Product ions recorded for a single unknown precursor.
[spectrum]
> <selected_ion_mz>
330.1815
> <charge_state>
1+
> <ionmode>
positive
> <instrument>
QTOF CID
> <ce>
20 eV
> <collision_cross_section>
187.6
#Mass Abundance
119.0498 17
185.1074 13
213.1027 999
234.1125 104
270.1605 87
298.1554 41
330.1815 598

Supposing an [M+H]+ ion, M works out to 330.1815 - 1.0073 = 329.1742 Da.
The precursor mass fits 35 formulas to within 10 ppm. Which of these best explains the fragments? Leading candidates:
C18H23N3O3 +0.9 ppm, 100%
C11H20FN9O2 +5.5 ppm, 100%
C14H19N9O +9.0 ppm, 100%
No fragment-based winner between C18H23N3O3 and C14H19N9O; C18H23N3O3 is assigned (+0.9 ppm, RDBE 9).
Key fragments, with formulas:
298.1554 C17H20N3O2+, loss of methanol (CH4O)
270.1605 C16H20N3O+, loss of C2H4O2
234.1125 C13H16NO3+, loss of C5H8N2
213.1027 C13H13N2O+, loss of C5H11NO2
Cleavage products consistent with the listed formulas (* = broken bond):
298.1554 *C(=O)C(C)(C)NC(=O)c1cccc(Cn2nc(C)cc2C)c1
270.1605 *C(C)(C)NC(=O)c1cccc(Cn2nc(C)cc2C)c1
234.1125 *Cc1cccc(C(=O)NC(C)(C)C(=O)OC)c1
213.1027 *C(=O)c1cccc(Cn2nc(C)cc2C)c1
Confirmed: C(=O)(NC(C)(C)C(=O)OC)c1cccc(Cn2nc(C)cc2C)c1 (C18H23N3O3).
